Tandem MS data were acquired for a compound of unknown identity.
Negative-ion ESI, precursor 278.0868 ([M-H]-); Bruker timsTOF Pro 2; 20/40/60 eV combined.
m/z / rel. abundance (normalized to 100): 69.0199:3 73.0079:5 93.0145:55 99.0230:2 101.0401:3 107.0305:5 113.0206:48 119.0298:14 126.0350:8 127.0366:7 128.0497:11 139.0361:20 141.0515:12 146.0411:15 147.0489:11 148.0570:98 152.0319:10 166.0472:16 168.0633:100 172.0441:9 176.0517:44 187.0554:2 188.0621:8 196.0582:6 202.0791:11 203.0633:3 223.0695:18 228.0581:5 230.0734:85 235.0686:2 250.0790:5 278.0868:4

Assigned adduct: [M-H]-. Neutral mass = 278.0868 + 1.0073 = 279.0941 Da.
Filtering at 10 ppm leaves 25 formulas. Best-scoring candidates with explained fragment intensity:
C14H15ClFN3 +0.8 ppm, 65%
C9H12F3N5O2 -0.8 ppm, 93%
C10H16F2N3O2P -2.7 ppm, 85%
C12H11F2N5O +3.3 ppm, 100%
C9H15F2N5OS -8.8 ppm, 78%
Formula C12H11F2N5O matches the most product ion signal (+3.3 ppm, 9 rings plus double bonds).
Peak-by-peak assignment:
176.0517 C10H7FNO-, loss of C2H3FN4
168.0633 C9H8F2N-, loss of C3H2N4O
166.0472 C9H6F2N-, loss of C3H4N4O
148.0570 C9H7FN-, loss of C3H3FN4O
139.0361 C8H5F2-, loss of C4H5N5O
113.0206 C6H3F2-, loss of C6H7N5O
93.0145 C6H2F-, loss of C6H8FN5O
Result: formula C12H11F2N5O, SMILES O=C(Cn1cnnn1)N1CCc2c(F)ccc(F)c2C1
